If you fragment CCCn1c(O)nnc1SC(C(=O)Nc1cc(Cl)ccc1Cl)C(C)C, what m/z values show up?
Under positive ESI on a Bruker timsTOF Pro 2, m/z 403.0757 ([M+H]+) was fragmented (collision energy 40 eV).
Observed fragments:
strong (>30%): 214.101 [C9H16N3OS+] 172.055 [C6H10N3OS+] 160.055 [C5H10N3OS+] 118.007 [C2H4N3OS+]
medium (5-30%): 242.096 [C10H16N3O2S+] 200.049 187.967 [C7H4Cl2NO+] 159.972 [C6H4Cl2N+] 83.049 [C5H7O+]
Collision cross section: 196.0
